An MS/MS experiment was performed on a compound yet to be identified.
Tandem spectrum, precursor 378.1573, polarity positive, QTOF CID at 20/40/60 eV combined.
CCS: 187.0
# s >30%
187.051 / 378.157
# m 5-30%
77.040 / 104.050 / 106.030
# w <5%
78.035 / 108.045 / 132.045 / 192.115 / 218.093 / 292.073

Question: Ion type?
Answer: [M+H]+
Question: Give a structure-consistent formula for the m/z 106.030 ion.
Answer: C6H4NO+
Question: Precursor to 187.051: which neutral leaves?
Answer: C10H13N3O
Question: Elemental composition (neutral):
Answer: C20H19N5O3
Question: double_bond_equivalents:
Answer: 14
Question: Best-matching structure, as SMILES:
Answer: O=C(c1cccnc1)N1CCN(C(=O)c2nn(-c3ccccc3)cc2O)CC1
Question: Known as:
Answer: 1-phenyl-3-[4-(pyridine-3-carbonyl)piperazine-1-carbonyl]-1H-pyrazol-4-ol
